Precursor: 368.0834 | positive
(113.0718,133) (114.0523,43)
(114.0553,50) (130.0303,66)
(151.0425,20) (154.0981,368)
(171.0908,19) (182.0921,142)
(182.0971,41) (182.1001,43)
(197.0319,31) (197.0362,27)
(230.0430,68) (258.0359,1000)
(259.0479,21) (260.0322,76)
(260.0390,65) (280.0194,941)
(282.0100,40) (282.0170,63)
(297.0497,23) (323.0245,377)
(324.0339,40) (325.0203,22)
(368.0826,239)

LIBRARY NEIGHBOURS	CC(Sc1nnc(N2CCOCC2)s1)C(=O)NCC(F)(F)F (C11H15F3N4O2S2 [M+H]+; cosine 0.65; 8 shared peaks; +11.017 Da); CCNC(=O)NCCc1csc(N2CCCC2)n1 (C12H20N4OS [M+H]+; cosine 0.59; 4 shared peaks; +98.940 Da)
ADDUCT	[M+Na]+
NEUTRAL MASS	345.0929
CANDIDATE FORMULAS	C12H19N5O3S2 (+3.6 ppm), C10H21FN3O5PS (+5.3 ppm), C20H12FN3O2 (+8.2 ppm), C11H18F3N3O4S (-8.2 ppm), C10H10F3N9O2 (+9.3 ppm); 82 CHNOPSFCl formulas within 10 ppm
FORMULA	C12H19N5O3S2
SMILES	CCNC(=O)NC(=O)C(C)Sc1nnc(N2CCOCC2)s1
INSTRUMENT	Bruker timsTOF Pro 2
COLLISION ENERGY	20/40/60 eV combined
CCS	185.9
